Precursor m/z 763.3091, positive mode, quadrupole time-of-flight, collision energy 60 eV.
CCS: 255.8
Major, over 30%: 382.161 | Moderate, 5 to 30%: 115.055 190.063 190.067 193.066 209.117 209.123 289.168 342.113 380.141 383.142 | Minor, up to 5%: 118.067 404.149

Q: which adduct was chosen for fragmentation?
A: [2M+H]+
Q: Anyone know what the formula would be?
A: C21H23N3O2S
Q: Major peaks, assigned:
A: 115.055 C9H7+
Q: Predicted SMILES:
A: c1(C2CN(S(=O)(=O)c3cn(C(C)C)cn3)Cc3ccccc32)ccccc1
